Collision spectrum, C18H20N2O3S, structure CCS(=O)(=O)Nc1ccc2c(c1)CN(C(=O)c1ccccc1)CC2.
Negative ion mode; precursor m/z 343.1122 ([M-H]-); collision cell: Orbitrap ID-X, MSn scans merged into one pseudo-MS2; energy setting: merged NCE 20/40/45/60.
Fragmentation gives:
MZ	INTENSITY	assignment
251.1189	1.00	C16H15N2O-
343.1120	0.61	C18H19N2O3S-
118.0663	0.29	C8H8N-
250.1109	0.28	C16H14N2O-
145.0772	0.10	C9H9N2-
247.0876	0.04
116.0507	0.04	C8H6N-
170.0486	0.04
249.1034	0.04	C16H13N2O-
41.9984	0.03	CNO-
120.0455	0.02	C7H6NO-
143.0615	0.02	C9H7N2-
159.0563	0.02
